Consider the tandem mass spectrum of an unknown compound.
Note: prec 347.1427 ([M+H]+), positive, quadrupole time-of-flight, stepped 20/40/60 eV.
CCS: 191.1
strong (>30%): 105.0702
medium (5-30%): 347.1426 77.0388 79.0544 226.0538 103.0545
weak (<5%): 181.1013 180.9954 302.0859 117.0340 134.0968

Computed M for [M+H]+: 347.1427 - 1.0073 = 346.1354
Elemental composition C18H22N2O3S (+0.9 ppm, RDBE 9), picked from 77 formulas within 10 ppm.
Here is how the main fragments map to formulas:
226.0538 C10H12NO3S+, loss of C8H11N
105.0702 C8H9+, loss of C10H14N2O3S
103.0545 C8H7+, loss of C10H16N2O3S
79.0544 C6H7+, loss of C12H16N2O3S
77.0388 C6H5+, loss of C12H18N2O3S; phenyl
Fragment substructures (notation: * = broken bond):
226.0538 *C(=O)Cc1ccc(S(=O)(=O)NCC)cc1
105.0702 *Cc1cccc(C)c1
103.0545 *Cc1cccc(C)c1
Compound: CCNS(=O)(=O)c1ccc(CC(=O)NCc2cccc(C)c2)cc1; Formula: C18H22N2O3S
